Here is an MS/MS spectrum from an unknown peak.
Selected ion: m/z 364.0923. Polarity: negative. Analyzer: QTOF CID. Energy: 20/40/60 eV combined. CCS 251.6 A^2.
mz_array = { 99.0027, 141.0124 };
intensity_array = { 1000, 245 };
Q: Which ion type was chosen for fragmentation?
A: [M-H]-
Q: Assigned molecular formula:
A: C20H16FN3OS
Q: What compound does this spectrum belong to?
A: 3-[2-(4-fluorophenyl)-1H-indol-3-yl]-N-(1,3-thiazol-2-yl)propanamide
Q: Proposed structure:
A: O=C(CCc1c(-c2ccc(F)cc2)[nH]c2ccccc12)Nc1nccs1
